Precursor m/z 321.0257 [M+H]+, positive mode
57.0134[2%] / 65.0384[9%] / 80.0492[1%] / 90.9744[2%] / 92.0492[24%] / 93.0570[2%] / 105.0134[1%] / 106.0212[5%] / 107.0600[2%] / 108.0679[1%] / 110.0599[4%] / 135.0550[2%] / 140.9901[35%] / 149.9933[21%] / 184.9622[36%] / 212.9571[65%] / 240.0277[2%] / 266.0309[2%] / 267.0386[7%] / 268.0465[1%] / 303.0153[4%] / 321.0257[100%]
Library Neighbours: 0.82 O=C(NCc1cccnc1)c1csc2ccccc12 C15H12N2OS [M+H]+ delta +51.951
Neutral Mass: 320.0186
Candidate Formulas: C15H10ClFN2OS (-0.7 ppm), C8HF5N8O (-2.9 ppm), C9H14F2O6S2 (-4.9 ppm); 47 CHNOPSFCl formulas within 5 ppm
Formula: C15H10ClFN2OS
Fragments: 303.0153 C15H9ClFN2S+, 267.0386 C15H8FN2S+, 212.9571 C9H3ClFOS+, 184.9622 C8H3ClFS+, 149.9933 C8H3FS+, 92.0492 C6H6N+
Smiles: O=C(NCc1cccnc1)c1sc2cc(F)ccc2c1Cl
Name: 3-chloro-6-fluoro-N-(pyridin-3-ylmethyl)-1-benzothiophene-2-carboxamide
Instrument: Orbitrap ID-X, MSn scans merged into one pseudo-MS2
Collision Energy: merged NCE 20/40/45/60
